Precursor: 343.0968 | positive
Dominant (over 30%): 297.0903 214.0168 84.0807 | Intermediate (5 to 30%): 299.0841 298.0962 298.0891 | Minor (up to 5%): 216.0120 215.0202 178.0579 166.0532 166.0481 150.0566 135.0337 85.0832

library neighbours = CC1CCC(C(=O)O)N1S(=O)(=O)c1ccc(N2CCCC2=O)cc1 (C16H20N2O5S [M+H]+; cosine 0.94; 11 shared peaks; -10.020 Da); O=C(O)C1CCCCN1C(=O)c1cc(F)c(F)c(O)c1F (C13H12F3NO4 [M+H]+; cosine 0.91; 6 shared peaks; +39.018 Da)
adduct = [M+H]+
neutral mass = 342.0886
formula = C14H18N2O6S
fragments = 297.0903 C13H17N2O4S+; 214.0168 C8H8NO4S+; 84.0807 C5H10N+
smiles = COC(=O)Nc1ccc(S(=O)(=O)N2CCCCC2C(=O)O)cc1
instrument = Bruker timsTOF Pro 2
collision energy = 20 eV
ccs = 175.3
